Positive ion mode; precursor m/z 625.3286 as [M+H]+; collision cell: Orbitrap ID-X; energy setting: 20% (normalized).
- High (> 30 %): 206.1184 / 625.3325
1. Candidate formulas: C39H40N6O2 (+0.1 ppm), C38H44N2O6 (+2.2 ppm), C24H55ClFN6O3PS2 (+4.2 ppm); 249 CHNOPSFCl formulas within 5 ppm
2. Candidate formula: C38H44N2O6
3. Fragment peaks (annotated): 206.1184 C12H16NO2+
4. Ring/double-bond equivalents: 18
5. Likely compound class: Benzylisoquinolines
6. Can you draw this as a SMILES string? c1(CC2c3cc(OC)c(OC)cc3CCN2C)ccc(O)c(Oc2ccc(CC3c4cc(OC)c(OC)cc4CCN3C)cc2)c1
7. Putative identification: Dauricine
8. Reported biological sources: Menispermum dauricum, Menispermum canadense
